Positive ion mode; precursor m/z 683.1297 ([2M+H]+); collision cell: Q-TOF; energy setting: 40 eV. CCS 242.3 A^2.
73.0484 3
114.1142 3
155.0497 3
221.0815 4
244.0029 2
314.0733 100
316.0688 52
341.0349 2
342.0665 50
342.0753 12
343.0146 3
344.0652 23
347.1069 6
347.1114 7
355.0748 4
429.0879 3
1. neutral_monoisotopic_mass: 341.0601
2. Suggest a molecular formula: C14H16ClN3O3S
3. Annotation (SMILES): CCCC1C(=O)NCCN1S(=O)(=O)c1ccc(Cl)cc1C#N
4. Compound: 5-chloro-2-[(3-oxo-2-propylpiperazin-1-yl)sulfonyl]benzonitrile
